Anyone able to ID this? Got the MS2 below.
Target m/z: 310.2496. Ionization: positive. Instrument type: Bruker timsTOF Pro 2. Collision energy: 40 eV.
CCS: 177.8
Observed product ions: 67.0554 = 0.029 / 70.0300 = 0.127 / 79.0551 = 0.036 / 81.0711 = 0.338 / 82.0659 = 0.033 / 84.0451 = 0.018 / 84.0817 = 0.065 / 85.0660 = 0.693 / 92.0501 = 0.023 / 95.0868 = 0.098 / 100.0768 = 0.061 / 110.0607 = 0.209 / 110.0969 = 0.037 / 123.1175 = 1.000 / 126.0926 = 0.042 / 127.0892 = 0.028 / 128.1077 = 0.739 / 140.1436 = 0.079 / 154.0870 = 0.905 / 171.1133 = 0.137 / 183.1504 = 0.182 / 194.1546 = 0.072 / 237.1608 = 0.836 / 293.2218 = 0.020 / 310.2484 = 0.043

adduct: [M+H]+
fragments: 237.1608 C13H21N2O2+, 154.0870 C8H12NO2+, 128.1077 C7H14NO+, 123.1175 C9H15+, 85.0660 C5H9O+
formula: C17H31N3O2
groups: secondary amine, urea, piperidine, morpholine
smiles: CC1(C)CC(NC(=O)N2CCOC3(CCC3)C2)CC(C)(C)N1
name: N-(2,2,6,6-tetramethylpiperidin-4-yl)-5-oxa-8-azaspiro[3.5]nonane-8-carboxamide
